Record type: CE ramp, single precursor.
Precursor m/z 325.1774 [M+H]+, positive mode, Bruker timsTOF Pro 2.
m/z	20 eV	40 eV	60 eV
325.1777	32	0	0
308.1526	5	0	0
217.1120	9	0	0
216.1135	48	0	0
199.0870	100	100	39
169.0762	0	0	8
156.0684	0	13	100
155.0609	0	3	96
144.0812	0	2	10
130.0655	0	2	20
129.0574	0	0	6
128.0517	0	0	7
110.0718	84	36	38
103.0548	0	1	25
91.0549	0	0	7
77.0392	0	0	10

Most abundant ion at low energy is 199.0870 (C12H11N2O+); at high energy it is 156.0684 (C10H8N2+).
Q: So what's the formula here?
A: C17H20N6O
Q: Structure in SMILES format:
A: c1cc(C)ccc1-n1nc(C(=O)NC(C)c2ncn(C)n2)cc1C
Q: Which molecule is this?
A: 5-methyl-N-[1-(1-methyl-1H-1,2,4-triazol-3-yl)ethyl]-1-(4-methylphenyl)-1H-pyrazole-3-carboxamide
